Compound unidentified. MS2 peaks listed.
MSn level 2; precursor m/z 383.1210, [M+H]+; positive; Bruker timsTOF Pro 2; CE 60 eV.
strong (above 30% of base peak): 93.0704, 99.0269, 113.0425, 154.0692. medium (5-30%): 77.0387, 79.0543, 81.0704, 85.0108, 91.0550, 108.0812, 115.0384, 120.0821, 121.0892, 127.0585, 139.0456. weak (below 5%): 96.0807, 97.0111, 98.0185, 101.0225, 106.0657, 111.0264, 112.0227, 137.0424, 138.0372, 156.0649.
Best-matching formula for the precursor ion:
C16H23N4O3S2+
Major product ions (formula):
154.0692 C8H12NS+, 139.0456 C7H9NS+
Fragment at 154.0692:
C8H12NS+
Determine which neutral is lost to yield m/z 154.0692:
C8H11N3O3S
MolecularFormula:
C16H22N4O3S2
Q: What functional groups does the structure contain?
sulfonamide, thiazole, pyrimidine
Molecular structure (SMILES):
CC(C)(C)c1csc(Cn2cnc3c(c2=O)CCN(S(C)(=O)=O)C3)n1
